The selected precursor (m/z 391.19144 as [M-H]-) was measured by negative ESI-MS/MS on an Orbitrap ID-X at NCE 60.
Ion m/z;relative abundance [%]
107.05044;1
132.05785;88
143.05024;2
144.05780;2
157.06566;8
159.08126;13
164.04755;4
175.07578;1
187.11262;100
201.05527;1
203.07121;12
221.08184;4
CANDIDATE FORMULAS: C25H28O4 (-0.1 ppm), C17H30ClFN4O3 (-0.8 ppm), C19H37O2PS2 (+3.7 ppm); 39 CHNOPSFCl formulas within 5 ppm
FORMULA: C25H28O4
NP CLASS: Shikimates and Phenylpropanoids > Flavonoids
SMILES: CC(C)=CCc1cc(C2CC(=O)c3ccc(O)c(CC=C(C)C)c3O2)ccc1O
NAME: Glabrol
